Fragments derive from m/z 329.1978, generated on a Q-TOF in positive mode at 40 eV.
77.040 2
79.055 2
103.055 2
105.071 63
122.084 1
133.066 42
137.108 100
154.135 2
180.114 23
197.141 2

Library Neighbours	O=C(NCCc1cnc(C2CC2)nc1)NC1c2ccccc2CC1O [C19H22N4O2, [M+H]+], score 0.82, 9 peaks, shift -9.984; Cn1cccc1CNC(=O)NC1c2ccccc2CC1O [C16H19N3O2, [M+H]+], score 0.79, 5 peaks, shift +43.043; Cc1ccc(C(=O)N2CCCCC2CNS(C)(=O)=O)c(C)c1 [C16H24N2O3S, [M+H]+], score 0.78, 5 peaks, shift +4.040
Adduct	[M+H]+
Formula	C18H24N4O2
Fragments	137.108 C8H13N2+, 133.066 C9H9O+, 105.071 C8H9+
Smiles	Cc1nn(C)c(C)c1CCNC(=O)NC1c2ccccc2OC1C
Name	3-(2-methyl-2,3-dihydro-1-benzofuran-3-yl)-1-[2-(1,3,5-trimethyl-1H-pyrazol-4-yl)ethyl]urea
